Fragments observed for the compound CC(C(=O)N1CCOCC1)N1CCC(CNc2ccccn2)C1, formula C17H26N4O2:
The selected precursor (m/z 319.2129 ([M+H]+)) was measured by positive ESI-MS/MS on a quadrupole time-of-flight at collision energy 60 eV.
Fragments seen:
INTENSE, 30-100%: 78.035 [C5H4N+], 107.061 [C6H7N2+], 110.097 [C7H12N+], 132.070 [C8H8N2+], 147.092 [C9H11N2+] | MODERATE, 5-30%: 80.050 [C5H6N+], 82.066 [C5H8N+], 95.061 [C5H7N2+], 105.045 [C6H5N2+], 118.066 [C8H8N+], 119.061 [C7H7N2+], 130.066 [C9H8N+], 131.062 [C8H7N2+], 133.077 [C8H9N2+], 145.077 [C9H9N2+], 146.083 [C9H10N2+], 159.092 [C10H11N2+], 161.108 [C10H13N2+], 204.151 [C12H18N3+] | FAINT, 0-5%: 108.082 [C7H10N+]
